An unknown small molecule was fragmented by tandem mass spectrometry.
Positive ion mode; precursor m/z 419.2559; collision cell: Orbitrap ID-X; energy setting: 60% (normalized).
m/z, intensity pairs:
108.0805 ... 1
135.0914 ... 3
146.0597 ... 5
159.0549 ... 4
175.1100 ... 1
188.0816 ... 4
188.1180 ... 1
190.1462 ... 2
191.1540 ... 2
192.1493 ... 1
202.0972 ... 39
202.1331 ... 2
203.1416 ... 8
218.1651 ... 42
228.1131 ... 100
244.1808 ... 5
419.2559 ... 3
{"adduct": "[M+H]+", "neutral_mass": "418.2481", "precursor_ion": "C24H31N6O+", "fragments": "244.1808 C15H22N3+; 228.1131 C13H14N3O+; 218.1651 C13H20N3+; 203.1416 C12H17N3+; 202.0972 C11H12N3O+", "formula": "C24H30N6O", "rdbe": "13", "groups": "aniline nitrogen, benzene ring, piperazine, pyrimidine", "smiles": "Cn1c(N2CCN(c3nc(C(C)(C)C)nc4c3CCC4)CC2)nc2ccccc2c1=O"}
